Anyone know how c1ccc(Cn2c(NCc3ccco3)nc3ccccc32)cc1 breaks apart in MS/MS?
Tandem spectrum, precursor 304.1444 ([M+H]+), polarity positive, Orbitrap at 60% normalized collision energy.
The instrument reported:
abundant | 81.033 [C5H5O+] 91.054 [C7H7+]
less abundant | 53.039 [C4H5+]
low abundance | 222.103 [C14H12N3+]
